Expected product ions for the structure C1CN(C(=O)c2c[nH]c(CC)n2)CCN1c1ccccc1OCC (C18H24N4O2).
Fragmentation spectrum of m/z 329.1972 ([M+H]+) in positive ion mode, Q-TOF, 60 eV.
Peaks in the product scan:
minor (<5%) at m/z 68.051 80.050 92.050 94.041 134.061 135.068 164.108.
intermediate (5-30%) at m/z 91.055 118.066 120.045 122.072 136.076.
dominant (>30%) at m/z 95.061 123.056.
CCS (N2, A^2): 183.9
